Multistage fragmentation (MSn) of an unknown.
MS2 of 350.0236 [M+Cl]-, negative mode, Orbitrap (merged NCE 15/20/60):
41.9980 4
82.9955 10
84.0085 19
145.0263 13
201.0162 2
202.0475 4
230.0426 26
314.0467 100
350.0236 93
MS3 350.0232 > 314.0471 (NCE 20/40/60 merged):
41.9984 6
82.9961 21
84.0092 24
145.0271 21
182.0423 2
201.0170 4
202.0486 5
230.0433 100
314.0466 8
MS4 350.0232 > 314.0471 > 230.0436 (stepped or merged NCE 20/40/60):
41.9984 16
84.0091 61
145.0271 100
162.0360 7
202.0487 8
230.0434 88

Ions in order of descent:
C14H12ClF3NO2S- -(ClH)-> C14H11F3NO2S- -(C4H4S)-> C10H7F3NO2-
FORMULA	C14H12F3NO2S
SMILES	O=C(NCC(O)c1cccs1)c1cccc(C(F)(F)F)c1
